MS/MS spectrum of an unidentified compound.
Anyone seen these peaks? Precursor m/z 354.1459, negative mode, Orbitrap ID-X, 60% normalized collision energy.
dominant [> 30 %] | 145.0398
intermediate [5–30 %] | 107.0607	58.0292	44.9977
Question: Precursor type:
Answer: [M+HCOO]-
Question: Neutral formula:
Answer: C18H19N3O2
Question: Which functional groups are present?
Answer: amide; lactam; aniline nitrogen; benzene ring
Question: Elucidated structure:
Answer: c1ccc2c(c1)NC(=O)C(CC(=O)NCCc1ccccc1)N2
